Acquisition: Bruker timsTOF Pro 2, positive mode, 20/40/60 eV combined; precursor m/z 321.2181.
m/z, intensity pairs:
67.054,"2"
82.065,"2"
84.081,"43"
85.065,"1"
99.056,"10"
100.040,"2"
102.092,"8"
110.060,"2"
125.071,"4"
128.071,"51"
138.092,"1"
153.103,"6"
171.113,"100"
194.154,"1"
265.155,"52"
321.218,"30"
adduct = [M+H]+
formula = C18H28N2O3
smiles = CC(C)(C)c1ccccc1OCCNC(=O)N1CCC(O)CC1
